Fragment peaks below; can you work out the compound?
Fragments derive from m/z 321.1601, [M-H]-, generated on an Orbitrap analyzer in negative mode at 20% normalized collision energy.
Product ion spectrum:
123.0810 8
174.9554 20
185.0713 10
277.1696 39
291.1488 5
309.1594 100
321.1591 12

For [M-H]- the neutral molecule weighs 321.1601 + 1.0073 = 322.1674.
With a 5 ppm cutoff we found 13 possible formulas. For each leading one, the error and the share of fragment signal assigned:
C12H26N4O4S -0.3 ppm, 83%
C10H20F2N8O2 -1.1 ppm, 89%
C20H22N2O2 -2.3 ppm, 89%
C11H24FN6O2P -2.7 ppm, 89%
Rather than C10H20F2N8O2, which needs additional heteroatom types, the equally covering C20H22N2O2 is selected (-2.3 ppm, RDBE 11).
Fragment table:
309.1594 C19H21N2O2-, loss of C
291.1488 C19H19N2O-, loss of formaldehyde (CH2O)
277.1696 C19H21N2-, loss of carbon dioxide (CO2)
123.0810 C8H11O-, loss of C12H10N2O
Best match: Apovincaminic acid (C20H22N2O2), SMILES CCC12C=C(C(=O)O)n3c4c(c5ccccc53)CCN(CCC1)C42
